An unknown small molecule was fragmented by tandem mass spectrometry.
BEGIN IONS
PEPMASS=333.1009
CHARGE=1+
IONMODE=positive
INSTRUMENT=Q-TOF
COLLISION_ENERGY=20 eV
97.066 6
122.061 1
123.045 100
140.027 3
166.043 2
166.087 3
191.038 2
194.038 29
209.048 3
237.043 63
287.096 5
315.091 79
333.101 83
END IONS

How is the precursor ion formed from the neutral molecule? [M+H]+
m/z 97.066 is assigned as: C6H9O+
Name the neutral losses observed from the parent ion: H2O (water) to 315.091
Which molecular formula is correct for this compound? C17H17ClN2O3
Proposed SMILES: Cc1cc(C)c(C(=O)NC2CCN(c3ccccc3Cl)C2=O)o1
